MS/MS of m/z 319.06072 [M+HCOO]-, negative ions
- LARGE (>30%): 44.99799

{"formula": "C10H14N2O5S", "groups": "amide, alcohol, sulfonamide, furan", "smiles": "S(=O)(=O)(c1ccc(C(=O)N2CC(O)C2)o1)N(C)C", "instrument": "Orbitrap ID-X", "collision_energy": "20% (normalized)"}
